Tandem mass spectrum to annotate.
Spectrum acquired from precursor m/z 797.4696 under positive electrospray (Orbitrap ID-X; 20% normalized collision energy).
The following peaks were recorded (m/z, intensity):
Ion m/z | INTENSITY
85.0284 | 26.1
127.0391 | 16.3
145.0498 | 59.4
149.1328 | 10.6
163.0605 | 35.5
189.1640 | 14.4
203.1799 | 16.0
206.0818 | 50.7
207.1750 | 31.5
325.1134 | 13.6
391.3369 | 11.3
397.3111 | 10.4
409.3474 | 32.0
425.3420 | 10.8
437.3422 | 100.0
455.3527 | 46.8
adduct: [M+H]+
formula: C42H68O14
rdbe: 9
class: Prenol lipids / Terpene glycosides
np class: Terpenoids; Triterpenoids
groups: carboxylic acid, alcohol, glycoside
name: (3beta,5xi,9xi)-3-{[2-O-(beta-D-Glucopyranosyl)-beta-D-glucopyranosyl]oxy}-23-hydroxyolean-12-en-28-oic acid
smiles: CC1(C)CCC2(C(=O)O)CCC3(C)C(=CCC4C5(C)CCC(OC6OC(CO)C(O)C(O)C6OC6OC(CO)C(O)C(O)C6O)C(C)(CO)C5CCC43C)C2C1
main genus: Hedera
